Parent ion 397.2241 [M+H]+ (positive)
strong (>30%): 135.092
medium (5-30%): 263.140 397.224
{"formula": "C22H28N4O3", "fragments": "263.140 C14H19N2O3+, 135.092 C8H11N2+", "groups": "amide; benzene ring; piperidine; pyrazole", "smiles": "Cn1cc2c(n1)CCCC2NC(=O)C1CCN(C(=O)COc2ccccc2)CC1", "instrument": "Bruker timsTOF Pro 2", "collision_energy": "20 eV", "ccs": "183.7"}
